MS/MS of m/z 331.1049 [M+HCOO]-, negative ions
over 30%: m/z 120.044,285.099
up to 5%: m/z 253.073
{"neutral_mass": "286.1066", "formula": "C14H14N4O3", "groups": "methoxy; nitrile; benzene ring; pyrazole", "smiles": "COc1cc2c(cc1CNc1n[nH]c(C)c1C#N)OCO2", "instrument": "Orbitrap ID-X", "collision_energy": "NCE 15/20/60 merged"}
